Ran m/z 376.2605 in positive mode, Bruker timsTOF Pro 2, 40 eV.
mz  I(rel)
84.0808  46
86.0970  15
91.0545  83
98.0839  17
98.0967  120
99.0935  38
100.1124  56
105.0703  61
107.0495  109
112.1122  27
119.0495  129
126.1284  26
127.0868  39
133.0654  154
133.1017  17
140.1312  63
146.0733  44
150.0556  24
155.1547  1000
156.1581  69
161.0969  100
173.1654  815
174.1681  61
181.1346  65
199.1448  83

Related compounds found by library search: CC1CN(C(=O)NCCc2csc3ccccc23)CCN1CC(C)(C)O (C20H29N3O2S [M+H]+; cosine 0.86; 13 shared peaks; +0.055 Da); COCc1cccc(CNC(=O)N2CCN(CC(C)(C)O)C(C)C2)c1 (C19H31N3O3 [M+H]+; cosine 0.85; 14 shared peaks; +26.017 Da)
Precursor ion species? [M+H]+
Candidate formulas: C21H33N3O3 (+2.7 ppm), C14H30FN9O2 (+6.9 ppm), C18H34F5NO (-7.5 ppm); 22 CHNOPSFCl formulas within 10 ppm
Which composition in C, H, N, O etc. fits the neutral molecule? C21H33N3O3
Which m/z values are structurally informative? 91.0545 = benzyl/tropylium
Canonical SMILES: CC1CN(C(=O)NCc2ccccc2OCC2CC2)CCN1CC(C)(C)O
